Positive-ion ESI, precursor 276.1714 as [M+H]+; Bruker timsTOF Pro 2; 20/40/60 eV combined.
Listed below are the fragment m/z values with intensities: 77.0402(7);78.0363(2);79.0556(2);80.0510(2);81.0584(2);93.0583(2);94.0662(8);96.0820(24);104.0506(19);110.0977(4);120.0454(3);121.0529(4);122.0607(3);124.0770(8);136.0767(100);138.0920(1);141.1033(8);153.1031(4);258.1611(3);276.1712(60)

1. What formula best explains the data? C15H21N3O2
2. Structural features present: amide, methoxy, secondary amine, pyridine, pyrrolidine
3. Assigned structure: COc1cc(CCNC(=O)C23CCC2CNC3)ccn1
